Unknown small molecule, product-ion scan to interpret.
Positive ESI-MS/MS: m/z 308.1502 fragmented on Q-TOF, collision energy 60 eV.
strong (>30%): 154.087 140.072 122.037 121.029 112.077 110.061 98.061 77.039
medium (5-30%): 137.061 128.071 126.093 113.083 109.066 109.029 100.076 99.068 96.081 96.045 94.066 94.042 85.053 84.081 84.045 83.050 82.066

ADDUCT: [M+H]+
PRECURSOR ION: C16H22NO5+
FORMULA: C16H21NO5
RDBE: 7
GROUPS: amide, methoxy, benzene ring, morpholine
SMILES: COc1ccccc1OCC(=O)N1CCOCC12CCOC2
